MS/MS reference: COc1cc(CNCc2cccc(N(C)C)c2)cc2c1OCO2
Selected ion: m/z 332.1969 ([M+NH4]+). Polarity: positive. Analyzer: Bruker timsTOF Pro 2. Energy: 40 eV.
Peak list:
strong (>30%): 148.077 83.049
medium (5-30%): 120.080 147.094 112.077 140.109 165.103 233.125
Collision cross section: 188.1
